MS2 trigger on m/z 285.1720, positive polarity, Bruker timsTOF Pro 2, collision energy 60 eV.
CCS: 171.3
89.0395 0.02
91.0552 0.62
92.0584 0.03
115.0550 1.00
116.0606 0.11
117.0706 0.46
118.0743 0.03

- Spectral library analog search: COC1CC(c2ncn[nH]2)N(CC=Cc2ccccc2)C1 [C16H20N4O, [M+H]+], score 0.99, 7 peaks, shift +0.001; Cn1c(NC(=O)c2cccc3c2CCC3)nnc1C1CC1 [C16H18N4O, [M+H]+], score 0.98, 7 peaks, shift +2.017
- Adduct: [M+H]+
- Computed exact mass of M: 284.1637
- Neutral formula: C16H20N4O
- Major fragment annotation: 117.0706 C9H9+, 115.0550 C9H7+, 91.0552 C7H7+
- Substructure-indicative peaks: 91.0552 = benzyl/tropylium
- Structure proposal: OC1(Cn2ccnn2)CCN(CC=Cc2ccccc2)C1
